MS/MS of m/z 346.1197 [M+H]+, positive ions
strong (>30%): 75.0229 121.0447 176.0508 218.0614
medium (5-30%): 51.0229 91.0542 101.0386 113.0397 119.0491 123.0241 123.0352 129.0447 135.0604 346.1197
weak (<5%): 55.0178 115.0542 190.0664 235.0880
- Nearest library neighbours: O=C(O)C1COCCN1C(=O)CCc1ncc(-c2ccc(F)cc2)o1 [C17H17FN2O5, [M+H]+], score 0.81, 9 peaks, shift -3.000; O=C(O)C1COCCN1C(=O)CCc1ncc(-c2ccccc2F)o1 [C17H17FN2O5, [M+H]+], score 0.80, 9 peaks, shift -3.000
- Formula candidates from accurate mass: C17H16FN3O4 (-0.2 ppm), C12H25ClFN3OS2 (+3.7 ppm), C13H25Cl2NO5 (+4.2 ppm), C14H23ClF3NOS (-4.9 ppm); 43 CHNOPSFCl formulas within 5 ppm
- Suggest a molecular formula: C17H16FN3O4
- Formula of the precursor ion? C17H17FN3O4+
- Seeing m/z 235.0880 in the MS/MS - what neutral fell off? C5H5NO2
- Connectivity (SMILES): O=C1CCC(NC(=O)CCc2ncc(-c3ccc(F)cc3)o2)C(=O)N1
- MS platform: Orbitrap ID-X, MSn scans merged into one pseudo-MS2
- Collision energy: merged NCE 20/30/40/60
